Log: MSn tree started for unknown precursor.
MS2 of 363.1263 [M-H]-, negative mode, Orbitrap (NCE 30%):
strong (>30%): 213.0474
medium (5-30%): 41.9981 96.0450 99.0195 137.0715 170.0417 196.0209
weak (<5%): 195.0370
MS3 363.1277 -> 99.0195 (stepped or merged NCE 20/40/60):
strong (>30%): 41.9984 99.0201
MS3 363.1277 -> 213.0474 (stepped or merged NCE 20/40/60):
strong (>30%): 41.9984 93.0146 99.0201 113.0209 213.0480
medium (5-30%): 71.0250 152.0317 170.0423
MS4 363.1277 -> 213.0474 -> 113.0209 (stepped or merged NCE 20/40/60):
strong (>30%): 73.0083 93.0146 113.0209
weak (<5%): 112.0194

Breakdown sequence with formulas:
C17H17F2N4O3- -(C14H14F2N2O)-> C3H3N2O2-
formula: C17H18F2N4O3
smiles: c1(C)noc(C2CCCN(C(=O)CNC(=O)c3ccc(F)c(F)c3)C2)n1
